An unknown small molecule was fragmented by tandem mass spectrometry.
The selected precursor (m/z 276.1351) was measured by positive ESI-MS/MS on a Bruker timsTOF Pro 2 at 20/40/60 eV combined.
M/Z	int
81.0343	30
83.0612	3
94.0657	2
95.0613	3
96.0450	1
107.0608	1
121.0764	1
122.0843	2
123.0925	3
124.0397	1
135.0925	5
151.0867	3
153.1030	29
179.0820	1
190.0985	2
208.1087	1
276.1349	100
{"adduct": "[M+H]+", "formula": "C14H17N3O3", "smiles": "N(Cc1ccco1)C(=O)C1CCOC1c1ccnn1C"}
